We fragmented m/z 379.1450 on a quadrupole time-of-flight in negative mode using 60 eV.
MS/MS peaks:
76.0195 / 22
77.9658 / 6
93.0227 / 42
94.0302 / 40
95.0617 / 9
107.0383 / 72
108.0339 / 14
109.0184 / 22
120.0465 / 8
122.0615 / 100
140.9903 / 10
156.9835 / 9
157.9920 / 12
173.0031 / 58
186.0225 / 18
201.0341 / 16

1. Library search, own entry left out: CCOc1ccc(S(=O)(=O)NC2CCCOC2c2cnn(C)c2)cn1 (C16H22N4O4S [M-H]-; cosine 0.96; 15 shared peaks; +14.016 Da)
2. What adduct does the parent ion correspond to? [M-H]-
3. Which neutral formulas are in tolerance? C17H24N4O4S (+1.2 ppm), C18H25FN4S2 (+4.8 ppm), C9H20F4N8O4 (-5.5 ppm), C14H20N8O5 (-8.9 ppm), C13H25F4N2O4P (+9.1 ppm); 103 CHNOPSFCl formulas within 10 ppm
4. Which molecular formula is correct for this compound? C17H24N4O4S
5. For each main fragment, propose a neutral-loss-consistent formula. 186.0225 C7H8NO3S-, 173.0031 C5H5N2O3S-, 122.0615 C7H8NO-, 94.0302 C5H4NO-, 76.0195 C5H2N-
6. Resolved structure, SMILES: CCOc1ccc(S(=O)(=O)NC2CCCOC2c2cnn(CC)c2)cn1
7. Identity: 6-ethoxy-N-[(2R,3S)-2-(1-ethyl-1H-pyrazol-4-yl)oxan-3-yl]pyridine-3-sulfonamide
